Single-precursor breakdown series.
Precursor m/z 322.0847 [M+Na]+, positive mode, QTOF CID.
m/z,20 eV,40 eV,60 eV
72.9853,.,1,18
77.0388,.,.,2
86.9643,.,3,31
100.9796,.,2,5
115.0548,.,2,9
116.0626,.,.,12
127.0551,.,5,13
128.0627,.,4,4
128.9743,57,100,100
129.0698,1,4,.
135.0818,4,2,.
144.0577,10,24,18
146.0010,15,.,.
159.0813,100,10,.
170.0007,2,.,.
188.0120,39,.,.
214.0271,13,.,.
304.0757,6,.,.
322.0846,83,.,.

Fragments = 214.0271 C10H6FNNaO2+, 188.0120 C8H4FNNaO2+, 127.0551 C7H8FO+
Formula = C14H15F2NO4
Smiles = O=C(O)C1CCCN(C(=O)COc2ccc(F)cc2F)C1
